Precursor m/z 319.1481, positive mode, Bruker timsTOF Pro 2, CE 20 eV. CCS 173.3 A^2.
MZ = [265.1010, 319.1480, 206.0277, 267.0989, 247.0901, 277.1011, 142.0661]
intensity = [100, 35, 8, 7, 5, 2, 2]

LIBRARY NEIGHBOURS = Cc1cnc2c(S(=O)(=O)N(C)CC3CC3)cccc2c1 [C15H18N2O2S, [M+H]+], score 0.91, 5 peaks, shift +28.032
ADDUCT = [M+H]+
CANDIDATE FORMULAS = C12H25F2O5P (+0.2 ppm), C14H23FN2O3S (-1.6 ppm), C17H22N2O2S (+2.0 ppm), C8H21F2N6O3P (+8.6 ppm); 45 CHNOPSFCl formulas within 10 ppm
FORMULA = C17H22N2O2S
PRECURSOR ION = C17H23N2O2S+
SMILES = CCCN(CC1CC1)S(=O)(=O)c1cccc2cc(C)cnc12
